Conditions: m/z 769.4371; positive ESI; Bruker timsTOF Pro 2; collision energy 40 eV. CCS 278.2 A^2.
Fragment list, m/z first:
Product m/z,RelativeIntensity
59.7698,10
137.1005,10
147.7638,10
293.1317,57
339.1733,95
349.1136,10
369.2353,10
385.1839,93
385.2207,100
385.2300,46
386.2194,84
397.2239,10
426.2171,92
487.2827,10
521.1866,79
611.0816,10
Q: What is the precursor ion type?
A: [2M+H]+
Q: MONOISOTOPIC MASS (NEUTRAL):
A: 384.2161
Q: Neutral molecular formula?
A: C21H28N4O3
Q: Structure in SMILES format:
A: CCCn1cc(C(=O)NC2CCN(C(=O)c3ccc(OCC)cc3)CC2)cn1
